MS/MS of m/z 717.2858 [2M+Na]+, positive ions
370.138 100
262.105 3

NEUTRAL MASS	347.1481
FORMULA	C17H21N3O5
FRAGMENTS	370.138 C17H21N3NaO5+
GROUPS	carboxylic acid, amide, piperidine, furan
SMILES	O=C(O)CCC1CCCN(C(=O)CCc2nc(-c3ccoc3)no2)C1
INSTRUMENT	Bruker timsTOF Pro 2
COLLISION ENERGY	40 eV
CCS	243.6
